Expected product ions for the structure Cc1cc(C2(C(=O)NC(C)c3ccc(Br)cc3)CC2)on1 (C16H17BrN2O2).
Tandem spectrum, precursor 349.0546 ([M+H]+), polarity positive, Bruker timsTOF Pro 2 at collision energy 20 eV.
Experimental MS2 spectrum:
82.029:4 104.063:3 122.061:3 150.056:7 167.082:62 182.981:100 349.055:6
Ion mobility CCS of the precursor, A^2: 175.8
